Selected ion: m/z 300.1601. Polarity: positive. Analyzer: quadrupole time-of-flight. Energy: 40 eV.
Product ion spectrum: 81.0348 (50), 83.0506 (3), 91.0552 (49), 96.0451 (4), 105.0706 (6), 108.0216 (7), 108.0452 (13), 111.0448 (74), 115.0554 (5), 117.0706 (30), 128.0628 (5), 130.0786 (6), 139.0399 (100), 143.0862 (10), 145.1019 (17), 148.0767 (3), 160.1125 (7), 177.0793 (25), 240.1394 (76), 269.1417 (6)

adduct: [M+H]+
formula: C18H21NO3
groups: amide; methoxy; benzene ring; pyrrolidine; furan
smiles: COCc1ccc(C(=O)N2CCC(Cc3ccccc3)C2)o1
